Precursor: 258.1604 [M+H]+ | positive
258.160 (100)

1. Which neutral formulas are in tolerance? C7H21ClFN7 (+0.1 ppm), C15H19N3O (+1.2 ppm), C12H20FN3O2 (-3.2 ppm)
2. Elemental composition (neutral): C15H19N3O
3. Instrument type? Orbitrap ID-X
4. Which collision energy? NCE 20%
